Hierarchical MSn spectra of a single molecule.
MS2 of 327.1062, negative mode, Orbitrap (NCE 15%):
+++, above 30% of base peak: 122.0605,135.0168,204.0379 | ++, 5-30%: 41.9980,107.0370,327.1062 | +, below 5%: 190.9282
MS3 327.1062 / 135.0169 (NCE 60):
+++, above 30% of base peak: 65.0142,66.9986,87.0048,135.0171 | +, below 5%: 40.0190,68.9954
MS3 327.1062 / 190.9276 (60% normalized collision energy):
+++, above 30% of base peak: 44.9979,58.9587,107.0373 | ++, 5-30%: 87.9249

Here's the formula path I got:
C14H14F3N4O2-, minus C10H12N2O2 gives C4H2F3N2-
Adduct	[M-H]-
Formula	C14H15F3N4O2
Smiles	COc1cccc(NC(=O)NCCn2ccc(C(F)(F)F)n2)c1
